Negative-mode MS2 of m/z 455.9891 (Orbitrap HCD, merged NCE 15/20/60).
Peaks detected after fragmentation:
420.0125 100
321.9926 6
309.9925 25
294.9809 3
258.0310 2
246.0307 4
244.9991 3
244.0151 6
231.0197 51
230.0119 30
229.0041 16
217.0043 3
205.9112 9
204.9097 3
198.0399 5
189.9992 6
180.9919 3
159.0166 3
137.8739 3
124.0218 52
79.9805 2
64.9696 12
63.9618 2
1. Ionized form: [M+Cl]-
2. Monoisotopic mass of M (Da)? 421.0200
3. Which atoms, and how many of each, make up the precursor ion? C15H14ClF3N3O2S3-
4. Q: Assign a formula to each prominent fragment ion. 420.0125 C15H13F3N3O2S3-, 64.9696 HO2S-
5. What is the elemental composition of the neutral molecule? C15H14F3N3O2S3
6. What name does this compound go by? 2-METHYL-N-[2-(THIOPHEN-2-YL)ETHYL]-5-[5-(TRIFLUOROMETHYL)-1H-PYRAZOL-3-YL]THIOPHENE-3-SULFONAMIDE
7. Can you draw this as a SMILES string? Cc1sc(-c2cc(C(F)(F)F)[nH]n2)cc1S(=O)(=O)NCCc1cccs1
